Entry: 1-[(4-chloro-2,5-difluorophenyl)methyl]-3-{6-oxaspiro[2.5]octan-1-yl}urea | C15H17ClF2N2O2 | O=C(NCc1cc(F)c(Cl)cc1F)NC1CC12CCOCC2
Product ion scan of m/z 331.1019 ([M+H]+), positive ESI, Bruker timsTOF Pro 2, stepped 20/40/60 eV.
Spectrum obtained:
77.039 5
81.071 13
82.066 6
91.055 7
93.071 7
110.097 10
111.081 79
128.108 100
160.997 44
221.030 9
233.029 7
331.103 19
